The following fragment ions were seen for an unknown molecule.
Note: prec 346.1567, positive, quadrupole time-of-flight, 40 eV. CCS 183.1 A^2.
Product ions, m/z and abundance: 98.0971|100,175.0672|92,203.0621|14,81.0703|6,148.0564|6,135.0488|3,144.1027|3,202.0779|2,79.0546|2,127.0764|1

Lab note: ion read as [M+H]+, so M = 346.1567 - 1.0073 = 345.1494 Da.
The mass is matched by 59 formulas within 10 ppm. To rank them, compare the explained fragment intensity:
C18H20FN3O3 +1.6 ppm, 100%
C10H24FN5O5S +3.5 ppm, 97%
C19H24NO3P +0.1 ppm, 96%
The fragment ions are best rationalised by C18H20FN3O3 (delta +1.6 ppm, RDBE 10).
Diagnostic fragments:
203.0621 C11H8FN2O+, loss of C7H13NO2
175.0672 C10H8FN2+, loss of C8H13NO3
98.0971 C6H12N+, loss of C12H9FN2O3
81.0703 C6H9+, loss of C12H12FN3O3
Structure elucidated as O=C(Cc1ccn(-c2ccc(F)cc2)n1)NC1(C(=O)O)CCCCC1; its formula is C18H20FN3O3.
